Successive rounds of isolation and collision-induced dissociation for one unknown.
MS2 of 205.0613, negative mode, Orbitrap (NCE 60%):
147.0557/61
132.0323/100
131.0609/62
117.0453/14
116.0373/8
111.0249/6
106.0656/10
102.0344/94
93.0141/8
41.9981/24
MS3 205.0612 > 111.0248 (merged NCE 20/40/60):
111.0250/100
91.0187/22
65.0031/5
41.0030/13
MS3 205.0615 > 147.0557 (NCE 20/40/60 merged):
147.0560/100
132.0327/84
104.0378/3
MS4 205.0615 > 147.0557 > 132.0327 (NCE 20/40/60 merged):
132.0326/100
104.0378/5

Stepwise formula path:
C10H9N2O3- -(C2H2O2)-> C8H7N2O- -(CH3)-> C7H4N2O-
Adduct: [M-H]-
Formula: C10H10N2O3
Smiles: C(=O)(O)Cn1c(=O)n(C)c2ccccc21
